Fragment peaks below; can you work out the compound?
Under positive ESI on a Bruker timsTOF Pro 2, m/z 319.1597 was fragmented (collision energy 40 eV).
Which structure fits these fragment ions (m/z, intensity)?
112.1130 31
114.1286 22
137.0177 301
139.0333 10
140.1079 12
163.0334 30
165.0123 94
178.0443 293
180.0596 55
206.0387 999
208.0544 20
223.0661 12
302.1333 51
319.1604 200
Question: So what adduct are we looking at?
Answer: [M+H]+
Question: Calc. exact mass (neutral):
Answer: 318.1514
Question: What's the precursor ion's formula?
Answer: C16H23N4OS+
Question: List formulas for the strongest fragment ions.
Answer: 206.0387 C9H8N3OS+, 180.0596 C8H10N3S+, 178.0443 C8H8N3S+
Question: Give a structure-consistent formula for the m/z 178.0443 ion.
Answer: C8H8N3S+
Question: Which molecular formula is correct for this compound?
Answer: C16H22N4OS
Question: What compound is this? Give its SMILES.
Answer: Cc1nc(N)c2c(C)c(C(=O)N3CC(C)CCC3C)sc2n1
Question: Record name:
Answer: rac-6-[(2R,5R)-2,5-dimethylpiperidine-1-carbonyl]-2,5-dimethylthieno[2,3-d]pyrimidin-4-amine
